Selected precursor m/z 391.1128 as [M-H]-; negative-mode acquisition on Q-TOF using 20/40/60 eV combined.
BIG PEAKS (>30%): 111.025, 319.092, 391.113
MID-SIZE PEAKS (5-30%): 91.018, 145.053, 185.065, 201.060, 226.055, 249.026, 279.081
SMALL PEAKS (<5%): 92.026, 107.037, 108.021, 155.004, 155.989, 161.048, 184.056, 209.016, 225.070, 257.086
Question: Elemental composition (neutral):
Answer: C19H21FN2O4S
Question: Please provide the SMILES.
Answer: CC(Oc1cccc(F)c1)C(=O)Nc1ccc(S(=O)(=O)N(C)C2CC2)cc1
